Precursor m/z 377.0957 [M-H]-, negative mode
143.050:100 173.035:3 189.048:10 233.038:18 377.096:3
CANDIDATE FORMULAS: C16H25Cl2N2O2P (-0.2 ppm), C15H19N6O2PS (+0.5 ppm), C21H18N2O3S (-2.2 ppm); 78 CHNOPSFCl formulas within 5 ppm
FORMULA: C21H18N2O3S
FRAGMENTS: 233.038 C11H9N2O2S-, 189.048 C10H9N2S-, 173.035 C9H5N2O2-
SMILES: O=C(O)Cn1c(SCCOc2cccc3ccccc23)nc2ccccc21
INSTRUMENT: Orbitrap ID-X
COLLISION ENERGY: NCE 20
